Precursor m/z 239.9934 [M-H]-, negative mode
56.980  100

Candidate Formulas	C10H5F2NO2S (-1.0 ppm), C7H4ClN5O3 (+1.7 ppm), C7H3F4NO4 (+3.6 ppm), C13H4FNOS (+3.8 ppm), C6H12NO3PS2 (+4.4 ppm); 7 CHNOPSFCl formulas within 5 ppm
Formula	C10H5F2NO2S
Smiles	c1(C(=O)O)cnc(-c2ccc(F)c(F)c2)s1
Instrument	Orbitrap ID-X
Collision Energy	60% (normalized)
